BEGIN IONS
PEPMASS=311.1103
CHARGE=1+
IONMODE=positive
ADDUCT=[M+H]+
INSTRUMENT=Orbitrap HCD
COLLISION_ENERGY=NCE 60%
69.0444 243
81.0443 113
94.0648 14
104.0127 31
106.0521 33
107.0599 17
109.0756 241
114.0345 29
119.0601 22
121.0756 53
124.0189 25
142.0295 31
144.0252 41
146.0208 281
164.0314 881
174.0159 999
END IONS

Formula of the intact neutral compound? C14H13F3N4O. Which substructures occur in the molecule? amide, pyridine, imidazole, trifluoromethyl. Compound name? 5-{3-[(1H-imidazol-1-yl)methyl]azetidine-1-carbonyl}-2-(trifluoromethyl)pyridine. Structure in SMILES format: O=C(c1ccc(C(F)(F)F)nc1)N1CC(Cn2ccnc2)C1.
